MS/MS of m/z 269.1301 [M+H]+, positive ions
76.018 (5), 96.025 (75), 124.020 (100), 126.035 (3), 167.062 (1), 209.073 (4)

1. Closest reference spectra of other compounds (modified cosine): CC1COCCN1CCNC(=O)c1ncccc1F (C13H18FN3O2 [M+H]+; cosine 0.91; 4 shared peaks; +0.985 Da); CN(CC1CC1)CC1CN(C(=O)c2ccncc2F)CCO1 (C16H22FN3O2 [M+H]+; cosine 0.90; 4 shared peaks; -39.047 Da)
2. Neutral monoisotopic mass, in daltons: 268.1223
3. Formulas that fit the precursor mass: C13H17FN2O3 (+1.9 ppm), C9H16N8S (+3.6 ppm), C8H20N4O4S (+8.6 ppm); 20 CHNOPSFCl formulas within 10 ppm
4. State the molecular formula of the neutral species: C13H17FN2O3
5. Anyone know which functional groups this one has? amide; methoxy; pyridine; morpholine; aryl fluoride
6. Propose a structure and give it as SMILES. COCCC1COCCN1C(=O)c1cncc(F)c1
7. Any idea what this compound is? 4-(5-fluoropyridine-3-carbonyl)-3-(2-methoxyethyl)morpholine
8. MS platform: Bruker timsTOF Pro 2
9. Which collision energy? 40 eV
10. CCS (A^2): 159.7
